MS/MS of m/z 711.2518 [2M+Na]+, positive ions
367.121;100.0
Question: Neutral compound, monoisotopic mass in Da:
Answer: 344.1307
Question: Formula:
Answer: C17H20N4O2S
Question: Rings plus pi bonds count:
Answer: 10
Question: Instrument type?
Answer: Bruker timsTOF Pro 2
Question: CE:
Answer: 20/40/60 eV combined
Question: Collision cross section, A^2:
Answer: 250.5
